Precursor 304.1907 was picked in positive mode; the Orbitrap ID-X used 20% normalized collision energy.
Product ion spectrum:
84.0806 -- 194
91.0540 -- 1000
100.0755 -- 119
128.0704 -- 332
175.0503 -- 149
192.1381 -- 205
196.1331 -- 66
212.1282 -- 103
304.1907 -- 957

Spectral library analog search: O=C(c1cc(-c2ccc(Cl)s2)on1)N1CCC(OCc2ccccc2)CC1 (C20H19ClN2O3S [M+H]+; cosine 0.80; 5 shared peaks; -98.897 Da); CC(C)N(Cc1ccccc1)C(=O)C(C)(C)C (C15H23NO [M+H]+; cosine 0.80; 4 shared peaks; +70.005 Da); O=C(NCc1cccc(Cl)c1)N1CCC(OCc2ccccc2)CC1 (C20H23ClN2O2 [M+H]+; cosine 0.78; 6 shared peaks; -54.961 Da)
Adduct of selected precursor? [M+H]+
How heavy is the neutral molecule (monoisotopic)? 303.1834
Formulas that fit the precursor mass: C18H25NO3 (-0.1 ppm), C11H25N7OS (-2.3 ppm), C13H26ClN5O (+2.8 ppm); 8 CHNOPSFCl formulas within 5 ppm
Composition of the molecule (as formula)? C18H25NO3
Write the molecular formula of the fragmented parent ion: C18H26NO3+
Degree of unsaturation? 7
Substructure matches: amide; benzene ring; piperidine
Structure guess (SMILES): O=C(C1CCCOC1)N1CCC(OCc2ccccc2)CC1
